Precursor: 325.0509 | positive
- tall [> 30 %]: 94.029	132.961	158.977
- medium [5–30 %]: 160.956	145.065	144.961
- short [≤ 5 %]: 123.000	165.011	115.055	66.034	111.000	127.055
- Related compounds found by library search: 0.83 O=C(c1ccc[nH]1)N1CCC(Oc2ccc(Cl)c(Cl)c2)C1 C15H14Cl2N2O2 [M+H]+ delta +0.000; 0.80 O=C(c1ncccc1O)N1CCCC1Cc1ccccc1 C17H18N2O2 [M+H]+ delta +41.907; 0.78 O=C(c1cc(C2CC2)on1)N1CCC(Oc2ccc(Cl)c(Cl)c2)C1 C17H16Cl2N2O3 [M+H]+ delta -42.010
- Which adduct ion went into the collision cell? [M+H]+
- State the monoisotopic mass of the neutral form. 324.0432
- Predicted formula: C15H14Cl2N2O2
- Top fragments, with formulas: 165.011 C9H6ClO+, 160.956 C6H3Cl2O+, 158.977 C7H5Cl2+, 145.065 C10H9O+, 144.961 C6H3Cl2+, 132.961 C5H3Cl2+, 123.000 C7H4Cl+, 94.029 C5H4NO+
- Loss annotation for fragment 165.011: C6H9ClN2O
- Best-matching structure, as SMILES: O=C(c1cc[nH]c1)N1CCC(Oc2ccc(Cl)c(Cl)c2)C1
- Give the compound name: 3-[3-(3,4-dichlorophenoxy)pyrrolidine-1-carbonyl]-1H-pyrrole
- Which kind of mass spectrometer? Bruker timsTOF Pro 2
- Which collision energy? 60 eV
- CCS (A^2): 176.2
